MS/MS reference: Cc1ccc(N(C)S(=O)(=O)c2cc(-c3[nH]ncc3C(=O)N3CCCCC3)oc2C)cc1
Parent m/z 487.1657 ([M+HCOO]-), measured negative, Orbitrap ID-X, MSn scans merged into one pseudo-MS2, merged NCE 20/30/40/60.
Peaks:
ABUNDANT (over 30%): 257.1167	441.1603 [C22H25N4O4S-]	172.0274
LESS ABUNDANT (5 to 30%): 145.0405 [C8H5N2O-]	144.0327	176.0713	204.0773 [C10H10N3O2-]	258.1244 [C14H16N3O2-]	64.0066 [C3N2-]	120.0816 [C8H10N-]
LOW ABUNDANCE (up to 5%): 256.1089 [C14H14N3O2-]	173.0354 [C9H5N2O2-]
